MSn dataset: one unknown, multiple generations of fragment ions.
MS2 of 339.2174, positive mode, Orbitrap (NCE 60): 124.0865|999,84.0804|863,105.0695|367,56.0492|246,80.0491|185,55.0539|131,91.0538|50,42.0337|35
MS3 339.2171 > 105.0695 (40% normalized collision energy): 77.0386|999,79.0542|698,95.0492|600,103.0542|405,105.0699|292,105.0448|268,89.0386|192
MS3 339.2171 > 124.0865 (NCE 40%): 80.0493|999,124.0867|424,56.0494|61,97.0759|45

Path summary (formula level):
C20H27N4O+ -(C12H18N4O)-> C8H9+
C20H27N4O+ -(C14H17NO)-> C6H10N3+
adduct: [M+H]+
formula: C20H26N4O
smiles: C(CC(=O)N1CCC(N(C)c2cc(C)ncn2)CC1)c1ccccc1
